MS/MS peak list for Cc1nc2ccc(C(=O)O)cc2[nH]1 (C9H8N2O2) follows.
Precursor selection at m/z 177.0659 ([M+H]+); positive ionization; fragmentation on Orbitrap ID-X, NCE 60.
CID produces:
strong (>30%): 131.060 [C8H7N2+] 92.049 65.038
medium (5-30%): 133.076 [C8H9N2+] 132.068 [C8H8N2+] 104.049 90.034 86.003
weak (<5%): 177.066 [C9H9N2O2+] 149.071 [C8H9N2O+] 118.052 [C7H6N2+] 95.049 63.023
